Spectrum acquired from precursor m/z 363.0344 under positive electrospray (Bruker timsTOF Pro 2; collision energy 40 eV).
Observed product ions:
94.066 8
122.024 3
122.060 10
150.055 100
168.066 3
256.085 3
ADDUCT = [M+H]+
FORMULA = C16H15BrN2O3
SMILES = O=C(c1coc(C2CCC2)n1)N1CCOc2c(Br)cccc21
